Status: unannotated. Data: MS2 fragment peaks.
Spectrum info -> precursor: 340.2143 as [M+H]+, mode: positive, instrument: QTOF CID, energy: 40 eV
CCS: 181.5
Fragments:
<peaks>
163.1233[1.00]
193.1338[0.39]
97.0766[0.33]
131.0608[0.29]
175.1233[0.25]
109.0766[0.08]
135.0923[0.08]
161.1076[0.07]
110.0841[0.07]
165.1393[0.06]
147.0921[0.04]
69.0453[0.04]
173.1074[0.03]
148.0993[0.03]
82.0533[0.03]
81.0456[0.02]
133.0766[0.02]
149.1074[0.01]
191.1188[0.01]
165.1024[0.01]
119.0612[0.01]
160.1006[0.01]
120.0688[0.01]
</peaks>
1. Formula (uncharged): C19H25N5O
2. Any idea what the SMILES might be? CCn1ccnc1C(NCc1ccc2cn[nH]c2c1)C1CCOCC1
